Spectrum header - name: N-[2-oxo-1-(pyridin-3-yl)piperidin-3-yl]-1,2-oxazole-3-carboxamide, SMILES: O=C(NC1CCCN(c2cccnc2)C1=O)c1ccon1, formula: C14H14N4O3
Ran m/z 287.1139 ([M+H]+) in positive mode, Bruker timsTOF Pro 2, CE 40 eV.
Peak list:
95.061; 7 [C5H7N2+] / 96.045; 17 [C5H6NO+] / 105.045; 6 [C6H5N2+] / 107.061; 24 [C6H7N2+] / 119.061; 13 [C7H7N2+] / 120.069; 19 [C7H8N2+] / 121.040; 8 [C6H5N2O+] / 147.092; 100 [C9H11N2+] / 162.103; 7 [C9H12N3+] / 175.087; 33 [C10H11N2O+] / 190.098; 10 [C10H12N3O+] / 218.093; 86 [C11H12N3O2+]
Ion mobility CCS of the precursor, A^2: 167.6
